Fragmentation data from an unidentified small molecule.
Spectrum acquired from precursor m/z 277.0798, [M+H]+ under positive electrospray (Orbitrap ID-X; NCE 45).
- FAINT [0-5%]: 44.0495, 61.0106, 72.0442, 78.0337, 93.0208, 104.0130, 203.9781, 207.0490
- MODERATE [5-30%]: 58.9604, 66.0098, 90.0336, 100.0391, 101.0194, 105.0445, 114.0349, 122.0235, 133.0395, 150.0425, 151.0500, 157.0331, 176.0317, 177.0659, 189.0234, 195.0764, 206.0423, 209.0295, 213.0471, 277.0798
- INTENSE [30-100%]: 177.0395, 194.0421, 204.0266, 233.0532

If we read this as [M+H]+, the neutral should be 277.0798 - 1.0073 = 276.0725 Da.
With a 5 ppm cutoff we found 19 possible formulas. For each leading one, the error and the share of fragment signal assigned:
C6H17FN4O3S2 -0.3 ppm, 72%
C11H11F3N2O3 +1.3 ppm, 97%
C9H8N8O3 +2.1 ppm, 89%
C9H16N4O2S2 +3.8 ppm, 87%
C6H12ClF3N6O +4.4 ppm, 83%
Evidence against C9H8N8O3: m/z 157.0331 is matched only by C7H5F2NO+ from C11H11F3N2O3.
Consensus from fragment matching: C11H11F3N2O3 (+1.3 ppm error, RDBE 6).
Explaining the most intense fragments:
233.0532 C9H8F3N2O2+, loss of C2H4O
204.0266 C8H5F3NO2+, loss of C3H7NO
177.0659 C9H9N2O2+, loss of C2H3F3O
177.0395 C7H6F3NO+, loss of C4H6NO2
157.0331 C7H5F2NO+, loss of C4H7FNO2
Substructures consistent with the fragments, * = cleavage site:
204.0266 *C(=O)c1ccnc(OCC(F)(F)F)c1
177.0659 *c1cc(C(=O)N2CC(O)C2)ccn1
177.0395 *c1ccnc(OCC(F)(F)F)c1
What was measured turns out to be O=C(c1ccnc(OCC(F)(F)F)c1)N1CC(O)C1, i.e. C11H11F3N2O3.
